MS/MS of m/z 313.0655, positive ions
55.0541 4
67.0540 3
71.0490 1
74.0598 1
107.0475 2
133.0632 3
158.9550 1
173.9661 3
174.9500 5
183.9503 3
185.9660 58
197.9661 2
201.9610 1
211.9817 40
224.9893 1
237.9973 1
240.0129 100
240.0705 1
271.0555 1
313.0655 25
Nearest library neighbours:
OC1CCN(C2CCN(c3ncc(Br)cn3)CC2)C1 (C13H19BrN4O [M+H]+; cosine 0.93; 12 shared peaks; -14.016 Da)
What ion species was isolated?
[M+H]+
What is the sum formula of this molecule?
C12H17BrN4O
What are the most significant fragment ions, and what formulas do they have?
240.0129 C9H11BrN3+; 211.9817 C7H7BrN3+; 185.9660 C5H5BrN3+; 173.9661 C4H5BrN3+; 55.0541 C4H7+
Index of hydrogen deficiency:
6
Can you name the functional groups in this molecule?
amide, piperidine, pyrimidine, aryl bromide
SMILES:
CC(=O)N(C)C1CCN(c2ncc(Br)cn2)CC1
Instrument:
Orbitrap ID-X
Collision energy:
merged NCE 20/30/60
